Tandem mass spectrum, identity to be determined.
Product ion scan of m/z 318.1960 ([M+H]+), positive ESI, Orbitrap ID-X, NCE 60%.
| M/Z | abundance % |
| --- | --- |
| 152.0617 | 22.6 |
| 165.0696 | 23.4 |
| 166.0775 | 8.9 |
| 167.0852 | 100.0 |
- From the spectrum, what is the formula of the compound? C21H23N3
- SMILES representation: Cc1cnn(CC2CN(C(c3ccccc3)c3ccccc3)C2)c1
